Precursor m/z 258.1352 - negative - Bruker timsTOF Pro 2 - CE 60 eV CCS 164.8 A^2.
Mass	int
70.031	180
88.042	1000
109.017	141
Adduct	[M-H]-
Formula	C12H21NO5
Fragments	109.017 C5H3NO2-; 88.042 C3H6NO2-; 70.031 C3H4NO-
Smiles	CC(NC(=O)C(C)OCC1CCCCO1)C(=O)O
